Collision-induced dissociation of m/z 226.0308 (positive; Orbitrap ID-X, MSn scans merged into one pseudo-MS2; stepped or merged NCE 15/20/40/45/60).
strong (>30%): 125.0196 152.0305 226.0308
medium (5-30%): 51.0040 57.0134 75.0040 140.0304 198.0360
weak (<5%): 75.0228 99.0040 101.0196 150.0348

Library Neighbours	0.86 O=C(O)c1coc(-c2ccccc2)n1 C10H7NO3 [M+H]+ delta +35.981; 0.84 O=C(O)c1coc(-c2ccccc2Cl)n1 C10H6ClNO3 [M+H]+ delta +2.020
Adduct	[M+H]+
Formula	C10H5F2NO3
Neutral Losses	CO (carbon monoxide) to 198.0360
Smiles	O=C(O)c1coc(-c2c(F)cccc2F)n1
